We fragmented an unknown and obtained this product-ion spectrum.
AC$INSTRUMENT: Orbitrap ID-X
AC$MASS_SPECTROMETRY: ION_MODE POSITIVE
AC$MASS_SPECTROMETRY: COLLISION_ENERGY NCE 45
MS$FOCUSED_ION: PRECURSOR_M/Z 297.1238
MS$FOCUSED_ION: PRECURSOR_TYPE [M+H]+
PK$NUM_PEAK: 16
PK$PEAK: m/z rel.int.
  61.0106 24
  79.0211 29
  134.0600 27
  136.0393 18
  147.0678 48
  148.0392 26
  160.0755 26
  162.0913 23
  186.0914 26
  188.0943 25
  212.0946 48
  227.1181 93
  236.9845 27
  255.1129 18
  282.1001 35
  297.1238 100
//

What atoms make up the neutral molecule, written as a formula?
C17H16N2O3
Enter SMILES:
COc1ccc(-c2c(-c3ccc(O)cc3O)n[nH]c2C)cc1
